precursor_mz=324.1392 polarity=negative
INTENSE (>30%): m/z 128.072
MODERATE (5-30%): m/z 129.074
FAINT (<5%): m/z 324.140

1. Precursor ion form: [M-H]-
2. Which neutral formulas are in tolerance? C23H19NO (-0.6 ppm), C15H23N3O3S (+1.4 ppm), C13H25F2N3S2 (+2.1 ppm); 37 CHNOPSFCl formulas within 10 ppm
3. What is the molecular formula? C15H23N3O3S
4. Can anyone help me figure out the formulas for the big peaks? 128.072 C6H10NO2-
5. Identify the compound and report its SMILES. C1(C(=O)O)CCN(C(=O)NCc2nc(C(C)(C)C)cs2)CC1
6. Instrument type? Bruker timsTOF Pro 2
7. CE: 20 eV
8. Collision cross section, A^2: 190.2
